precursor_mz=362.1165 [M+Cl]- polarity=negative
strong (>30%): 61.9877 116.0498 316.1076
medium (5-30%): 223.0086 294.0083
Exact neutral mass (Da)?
327.1471
Possible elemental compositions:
C19H21NO4 (+0.1 ppm), C14H24F3NO2S (-2.7 ppm), C13H22N5O3P (+3.3 ppm), C14H21F4NO3 (+4.1 ppm); 20 CHNOPSFCl formulas within 5 ppm
What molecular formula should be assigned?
C19H21NO4
Instrument:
Orbitrap ID-X
Collision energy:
NCE 20/30/60 merged
